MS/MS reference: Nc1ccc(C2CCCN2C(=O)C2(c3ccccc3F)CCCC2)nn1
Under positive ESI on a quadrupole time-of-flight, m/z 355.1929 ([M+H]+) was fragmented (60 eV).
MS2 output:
strong (>30%): 109.046
medium (5-30%): 133.065 148.088
weak (<5%): 163.093 96.056 83.030 136.088 135.061 131.061
